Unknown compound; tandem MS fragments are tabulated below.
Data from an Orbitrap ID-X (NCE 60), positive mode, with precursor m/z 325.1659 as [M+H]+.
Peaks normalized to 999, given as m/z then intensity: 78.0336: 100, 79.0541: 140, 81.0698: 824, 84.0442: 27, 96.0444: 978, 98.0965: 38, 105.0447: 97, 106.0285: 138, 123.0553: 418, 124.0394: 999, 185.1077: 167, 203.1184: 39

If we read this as [M+H]+, the neutral should be 325.1659 - 1.0073 = 324.1586 Da.
The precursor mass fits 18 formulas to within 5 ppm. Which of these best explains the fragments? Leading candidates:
C18H20N4O2 0.0 ppm, 100%
C9H22FN8O2P -0.3 ppm, 94%
C15H21FN4O3 -3.5 ppm, 100%
Equal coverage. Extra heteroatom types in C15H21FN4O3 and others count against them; C18H20N4O2 stands (0.0 ppm, RDBE 11).
Consistent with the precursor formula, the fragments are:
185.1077 C12H13N2+, loss of C6H8N2O2
123.0553 C6H7N2O+, loss of C12H14N2O
106.0285 C6H4NO+, loss of C12H17N3O
96.0444 C5H6NO+, loss of C13H15N3O
81.0698 C6H9+, loss of C12H12N4O2
79.0541 C6H7+, loss of C12H14N4O2
78.0336 C5H4N+, loss of C13H17N3O2
Substructures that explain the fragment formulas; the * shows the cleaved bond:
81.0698 *C1CCCCC1*
79.0541 *C1CCCCC1*
What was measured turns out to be O=C(NC1CCCCC1NC(=O)c1ccccn1)c1ccccn1, i.e. C18H20N4O2.
